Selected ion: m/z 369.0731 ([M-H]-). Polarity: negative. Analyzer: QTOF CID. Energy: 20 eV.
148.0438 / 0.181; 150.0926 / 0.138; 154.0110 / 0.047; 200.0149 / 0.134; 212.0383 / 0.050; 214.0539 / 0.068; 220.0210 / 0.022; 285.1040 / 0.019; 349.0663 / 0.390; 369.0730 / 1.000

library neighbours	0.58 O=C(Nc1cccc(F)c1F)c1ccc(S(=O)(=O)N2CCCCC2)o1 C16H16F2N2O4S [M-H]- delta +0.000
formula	C16H16F2N2O4S
fragments	349.0663 C16H14FN2O4S-, 214.0539 C9H12NO3S-, 212.0383 C9H10NO3S-, 200.0149 C11H3FNO2-, 148.0438 C5H10NO2S-
smiles	O=C(Nc1ccc(F)cc1F)c1ccc(S(=O)(=O)N2CCCCC2)o1
